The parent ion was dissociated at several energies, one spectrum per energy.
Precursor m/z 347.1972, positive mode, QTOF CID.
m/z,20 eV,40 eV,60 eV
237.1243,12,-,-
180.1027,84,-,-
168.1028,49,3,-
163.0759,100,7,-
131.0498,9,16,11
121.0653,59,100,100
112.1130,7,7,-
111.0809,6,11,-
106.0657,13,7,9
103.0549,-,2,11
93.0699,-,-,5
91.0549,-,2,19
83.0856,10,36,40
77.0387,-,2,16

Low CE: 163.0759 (C10H11O2+) most intense. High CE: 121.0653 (C8H9O+) most intense.
Question: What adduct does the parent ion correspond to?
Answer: [M+H]+
Question: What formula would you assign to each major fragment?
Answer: 237.1243 C12H17N2O3+; 180.1027 C10H14NO2+; 168.1028 C9H14NO2+; 163.0759 C10H11O2+; 131.0498 C9H7O+; 121.0653 C8H9O+; 111.0809 C7H11O+; 106.0657 C7H8N+
Question: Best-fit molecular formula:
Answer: C19H26N2O4
Question: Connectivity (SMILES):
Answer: COC(=O)CC(NC(=O)CNC(=O)C1CCCCC1)c1ccccc1
